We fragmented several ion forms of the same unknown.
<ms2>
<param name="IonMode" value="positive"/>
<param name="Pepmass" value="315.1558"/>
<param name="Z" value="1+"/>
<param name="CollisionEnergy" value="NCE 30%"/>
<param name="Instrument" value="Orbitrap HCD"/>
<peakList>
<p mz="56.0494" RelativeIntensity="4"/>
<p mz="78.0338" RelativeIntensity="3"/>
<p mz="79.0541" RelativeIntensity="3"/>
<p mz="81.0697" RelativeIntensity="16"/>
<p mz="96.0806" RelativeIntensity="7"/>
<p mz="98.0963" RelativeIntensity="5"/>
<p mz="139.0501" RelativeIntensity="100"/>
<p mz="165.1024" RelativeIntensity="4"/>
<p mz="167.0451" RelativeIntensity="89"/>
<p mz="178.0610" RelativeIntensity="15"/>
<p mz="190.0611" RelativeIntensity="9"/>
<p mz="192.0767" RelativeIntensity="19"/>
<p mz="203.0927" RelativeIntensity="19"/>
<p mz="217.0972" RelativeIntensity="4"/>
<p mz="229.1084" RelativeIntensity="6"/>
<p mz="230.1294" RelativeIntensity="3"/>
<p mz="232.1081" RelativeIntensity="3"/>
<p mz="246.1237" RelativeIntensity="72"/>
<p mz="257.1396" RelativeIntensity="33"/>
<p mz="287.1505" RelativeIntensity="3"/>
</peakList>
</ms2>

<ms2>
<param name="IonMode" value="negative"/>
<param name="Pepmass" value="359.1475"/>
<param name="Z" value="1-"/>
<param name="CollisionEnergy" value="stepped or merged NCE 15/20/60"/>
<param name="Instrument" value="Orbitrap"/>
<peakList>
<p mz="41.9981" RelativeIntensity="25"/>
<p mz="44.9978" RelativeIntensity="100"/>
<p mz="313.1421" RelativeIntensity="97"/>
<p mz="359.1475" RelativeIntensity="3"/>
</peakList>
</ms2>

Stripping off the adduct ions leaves 314.1485 from 315.1558 as [M+H]+; 314.1493 from 359.1475 as [M+HCOO]-.
- Suggest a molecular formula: C15H18N6O2
- What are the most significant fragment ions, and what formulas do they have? from the [M+HCOO]- precursor, 313.1421 C15H17N6O2-; 41.9981 CNO-
- Deduced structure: NC(=O)c1ccc(C(=O)N2CCCC(Cn3ccnn3)C2)nc1
